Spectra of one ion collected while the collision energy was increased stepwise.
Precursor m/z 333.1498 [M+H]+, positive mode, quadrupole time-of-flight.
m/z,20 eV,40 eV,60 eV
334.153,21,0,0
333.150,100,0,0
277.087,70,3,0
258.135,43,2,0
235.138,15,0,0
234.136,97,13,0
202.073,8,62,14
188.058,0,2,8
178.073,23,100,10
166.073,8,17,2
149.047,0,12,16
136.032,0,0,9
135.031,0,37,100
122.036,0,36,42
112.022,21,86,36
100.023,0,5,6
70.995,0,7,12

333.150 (C15H21N6OS+) is most intense at low collision energy but is overtaken by 135.031 (C5H3N4O+) at high collision energy.
Top-ranked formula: C15H20N6OS. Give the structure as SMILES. Cc1ncc(CN(C)c2nc3c(cnn3C(C)(C)C)c(=O)[nH]2)s1.
